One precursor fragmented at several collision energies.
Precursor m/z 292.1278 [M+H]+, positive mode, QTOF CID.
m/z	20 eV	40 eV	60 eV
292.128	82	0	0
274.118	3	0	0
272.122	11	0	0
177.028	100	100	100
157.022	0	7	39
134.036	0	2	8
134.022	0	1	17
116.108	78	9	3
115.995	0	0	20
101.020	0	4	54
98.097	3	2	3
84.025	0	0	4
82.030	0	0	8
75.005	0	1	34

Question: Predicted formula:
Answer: C12H16F3N3O2
Question: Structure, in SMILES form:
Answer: Cc1[nH]nc(C(F)(F)F)c1C(=O)N1CCCOC(C)C1
